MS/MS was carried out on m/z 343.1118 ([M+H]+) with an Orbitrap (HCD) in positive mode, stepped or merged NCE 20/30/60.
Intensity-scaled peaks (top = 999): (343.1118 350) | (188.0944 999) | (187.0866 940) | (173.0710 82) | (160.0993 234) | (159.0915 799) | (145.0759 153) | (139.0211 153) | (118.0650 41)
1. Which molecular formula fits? C18H18N2O3S
2. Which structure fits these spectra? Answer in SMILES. Cc1ccc(S(=O)(=O)Cc2nc3cc(C)c(C)cc3[nH]c2=O)cc1
